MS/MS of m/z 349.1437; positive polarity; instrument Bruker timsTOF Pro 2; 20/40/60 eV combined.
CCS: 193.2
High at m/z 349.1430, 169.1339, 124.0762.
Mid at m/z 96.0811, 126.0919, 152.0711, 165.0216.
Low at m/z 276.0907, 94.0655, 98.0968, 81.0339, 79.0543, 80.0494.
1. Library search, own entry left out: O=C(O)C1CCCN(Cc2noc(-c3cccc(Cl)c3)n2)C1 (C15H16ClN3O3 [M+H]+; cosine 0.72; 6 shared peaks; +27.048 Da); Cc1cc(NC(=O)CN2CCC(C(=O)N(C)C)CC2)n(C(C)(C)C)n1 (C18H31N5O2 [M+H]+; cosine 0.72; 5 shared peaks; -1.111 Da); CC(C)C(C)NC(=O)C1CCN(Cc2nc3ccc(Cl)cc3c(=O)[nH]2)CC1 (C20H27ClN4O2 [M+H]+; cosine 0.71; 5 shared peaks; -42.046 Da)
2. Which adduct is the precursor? [M+H]+
3. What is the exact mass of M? 348.1353
4. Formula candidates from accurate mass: C11H25FN2O7S (-0.7 ppm), C14H21F5O4 (+1.2 ppm), C17H23F3O2S (-1.9 ppm), C17H21ClN4O2 (+3.2 ppm); 82 CHNOPSFCl formulas within 10 ppm
5. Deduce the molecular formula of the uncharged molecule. C17H21ClN4O2
6. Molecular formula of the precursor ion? C17H22ClN4O2+
7. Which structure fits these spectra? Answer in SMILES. CN(C)C(=O)C1CCCN(CC(=O)Nc2ccc(C#N)c(Cl)c2)C1
